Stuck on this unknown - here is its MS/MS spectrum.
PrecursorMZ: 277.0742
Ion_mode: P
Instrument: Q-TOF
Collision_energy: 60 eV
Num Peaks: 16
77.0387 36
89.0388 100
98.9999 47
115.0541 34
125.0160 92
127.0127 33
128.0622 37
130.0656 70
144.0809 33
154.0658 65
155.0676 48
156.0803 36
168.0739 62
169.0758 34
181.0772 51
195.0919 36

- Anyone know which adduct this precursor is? [M+H]+
- MS2 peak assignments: 195.0919 C13H11N2+; 169.0758 C11H9N2+; 125.0160 C7H6Cl+; 89.0388 C7H5+; 77.0387 C6H5+
- Fragment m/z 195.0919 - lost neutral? CH3ClO2
- Proposed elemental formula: C14H13ClN2O2
- Can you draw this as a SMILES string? C1CC1c1c(C(=O)O)cnn1-c1ccc(C)c(Cl)c1
